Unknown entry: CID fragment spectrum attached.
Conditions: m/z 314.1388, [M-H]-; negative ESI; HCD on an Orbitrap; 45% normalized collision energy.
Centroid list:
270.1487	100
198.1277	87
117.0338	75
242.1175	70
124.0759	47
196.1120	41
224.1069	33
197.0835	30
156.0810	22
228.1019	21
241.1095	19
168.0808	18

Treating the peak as [M-H]- leaves a neutral of 314.1388 + 1.0073 = 315.1461 Da.
There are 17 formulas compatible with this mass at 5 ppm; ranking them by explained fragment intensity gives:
C18H21NO4 -3.1 ppm, 100%
C11H18FN7O3 +1.8 ppm, 82%
C8H19F2N7O4 -1.8 ppm, 81%
Fragment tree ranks C18H21NO4 first (-3.1 ppm, RDBE 9).
Product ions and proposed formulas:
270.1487 C17H20NO2-, loss of carbon dioxide (CO2)
242.1175 C15H16NO2-, loss of C3H4O2
241.1095 C15H15NO2-, loss of C3H5O2
228.1019 C14H14NO2-, loss of C4H6O2
224.1069 C15H14NO-, loss of C3H6O3
198.1277 C14H16N-, loss of C4H4O4
196.1120 C14H14N-, loss of C4H6O4
168.0808 C12H10N-, loss of C6H10O4
156.0810 C11H10N-, loss of C7H10O4
Candidate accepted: CCCn1c(C)c(C(=O)OCC)c(O)c(-c2ccccc2)c1=O, C18H21NO4.
